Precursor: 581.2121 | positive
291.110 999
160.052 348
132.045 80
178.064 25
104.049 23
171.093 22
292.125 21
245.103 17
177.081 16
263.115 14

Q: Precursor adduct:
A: [2M+H]+
Q: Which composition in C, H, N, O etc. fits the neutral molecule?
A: C13H14N4O4
Q: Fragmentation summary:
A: 160.052 C8H6N3O+
Q: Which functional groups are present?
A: carboxylic acid; amide; benzene ring
Q: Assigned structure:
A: Cn1nnc2cc(C(=O)NC3CCOC3C(=O)O)ccc21
Q: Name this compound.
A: rac-(2R,3S)-3-(1-methyl-1H-1,2,3-benzotriazole-5-amido)oxolane-2-carboxylic acid
Q: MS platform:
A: Bruker timsTOF Pro 2
Q: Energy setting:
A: 20/40/60 eV combined
Q: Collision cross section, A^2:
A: 215.2
